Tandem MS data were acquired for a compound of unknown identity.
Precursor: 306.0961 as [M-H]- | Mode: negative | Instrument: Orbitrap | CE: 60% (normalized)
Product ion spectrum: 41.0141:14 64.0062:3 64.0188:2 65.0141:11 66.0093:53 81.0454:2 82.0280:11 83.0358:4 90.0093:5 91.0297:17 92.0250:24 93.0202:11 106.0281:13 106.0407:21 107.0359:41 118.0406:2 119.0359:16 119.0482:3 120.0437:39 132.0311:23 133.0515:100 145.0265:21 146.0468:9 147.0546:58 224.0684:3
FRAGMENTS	147.0546 C6H5N5-; 133.0515 C6H5N4-; 120.0437 C5H4N4-
FORMULA	C14H12F3N5
GROUPS	benzene ring; pyrimidine; trifluoromethyl
SMILES	Cc1cc(NCc2ccc(C(F)(F)F)cc2)n2ncnc2n1
